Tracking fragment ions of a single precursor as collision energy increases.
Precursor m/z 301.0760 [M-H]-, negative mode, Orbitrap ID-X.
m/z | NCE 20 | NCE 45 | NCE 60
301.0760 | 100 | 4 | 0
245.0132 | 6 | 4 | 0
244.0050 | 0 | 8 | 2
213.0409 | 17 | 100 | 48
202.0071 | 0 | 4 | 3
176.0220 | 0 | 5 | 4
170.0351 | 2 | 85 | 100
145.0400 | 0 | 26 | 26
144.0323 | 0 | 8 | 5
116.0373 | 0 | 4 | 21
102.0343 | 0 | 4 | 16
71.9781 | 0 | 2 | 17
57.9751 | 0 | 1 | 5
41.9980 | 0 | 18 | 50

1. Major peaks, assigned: 213.0409 C10H5N4O2-; 41.9980 CNO-
2. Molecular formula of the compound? C14H14N4O2S
3. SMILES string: CCCCSc1nc(=O)c2nc3ccccc3c(=O)n2[nH]1
